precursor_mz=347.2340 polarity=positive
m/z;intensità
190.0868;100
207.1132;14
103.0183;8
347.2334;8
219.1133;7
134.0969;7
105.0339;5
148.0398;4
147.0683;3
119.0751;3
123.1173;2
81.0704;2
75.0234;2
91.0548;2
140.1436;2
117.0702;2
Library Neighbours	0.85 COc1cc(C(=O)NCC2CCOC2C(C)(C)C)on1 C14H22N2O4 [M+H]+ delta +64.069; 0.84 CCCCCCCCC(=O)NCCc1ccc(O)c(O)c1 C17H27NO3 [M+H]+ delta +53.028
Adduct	[M+H]+
Formula	C20H30N2O3
Diagnostic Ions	105.0339 = benzoyl
Groups	amide, benzene ring
Smiles	c1cc(C(=O)NC(C)C)ccc1C(=O)NCC1CCOC1C(C)(C)C
Name	N1-{[(2S,3R)-2-tert-butyloxolan-3-yl]methyl}-N4-(propan-2-yl)benzene-1,4-dicarboxamide
Instrument	Bruker timsTOF Pro 2
Collision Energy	20/40/60 eV combined
Ccs	198.1
